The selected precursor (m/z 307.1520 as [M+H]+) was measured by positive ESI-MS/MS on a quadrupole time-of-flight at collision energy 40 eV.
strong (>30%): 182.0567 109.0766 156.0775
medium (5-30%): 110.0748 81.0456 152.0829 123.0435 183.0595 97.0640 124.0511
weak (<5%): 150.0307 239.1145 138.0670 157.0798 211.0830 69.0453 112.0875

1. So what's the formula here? C13H18N6O3
2. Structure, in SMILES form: COC(=O)c1cc(NC(=O)NCCCn2cccn2)nn1C
